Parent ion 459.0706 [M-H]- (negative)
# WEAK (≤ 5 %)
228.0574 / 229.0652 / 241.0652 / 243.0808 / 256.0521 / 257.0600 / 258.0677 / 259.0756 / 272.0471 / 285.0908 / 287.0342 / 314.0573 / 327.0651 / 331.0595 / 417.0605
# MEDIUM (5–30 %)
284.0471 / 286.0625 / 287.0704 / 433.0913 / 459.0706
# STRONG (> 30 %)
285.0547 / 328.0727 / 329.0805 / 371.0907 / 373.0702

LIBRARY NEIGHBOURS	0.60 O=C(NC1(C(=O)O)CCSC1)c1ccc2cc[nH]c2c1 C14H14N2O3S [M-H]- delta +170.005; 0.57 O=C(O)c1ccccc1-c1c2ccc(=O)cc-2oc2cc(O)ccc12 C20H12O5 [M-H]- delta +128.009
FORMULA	C25H16O9
FRAGMENTS	373.0702 C22H13O6-; 371.0907 C23H15O5-; 329.0805 C21H13O4-; 328.0727 C21H12O4-
RDBE	18
CLASS	Benzopyrans / 1-benzopyrans
GROUPS	carboxylic acid; ester; lactone; benzene ring
SMILES	CC(=O)Oc1ccc2c(c1)Oc1cc(OC(C)=O)ccc1C21OC(=O)c2cc(C(=O)O)ccc21
NAME	5-Carboxyfluorescein diacetate
INSTRUMENT	Orbitrap ID-X, MSn scans merged into one pseudo-MS2
COLLISION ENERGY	merged NCE 20/30/40/60
